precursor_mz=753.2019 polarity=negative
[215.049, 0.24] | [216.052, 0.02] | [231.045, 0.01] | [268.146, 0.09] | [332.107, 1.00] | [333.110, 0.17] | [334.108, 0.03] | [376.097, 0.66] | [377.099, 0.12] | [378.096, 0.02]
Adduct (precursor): [2M-H]-
Determine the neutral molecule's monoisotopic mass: 377.1045
Formula: C17H19N3O5S
Which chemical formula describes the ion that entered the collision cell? C34H37N6O10S2-
What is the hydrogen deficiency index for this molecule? 10
List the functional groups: carboxylic acid; aniline nitrogen; sulfonamide; benzene ring; pyrazole
Structure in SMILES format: O=C(O)c1cccc2c1N(S(=O)(=O)c1cnn(C3CCOCC3)c1)CC2
Instrument: Bruker timsTOF Pro 2
Which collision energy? 40 eV
CCS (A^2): 256.1
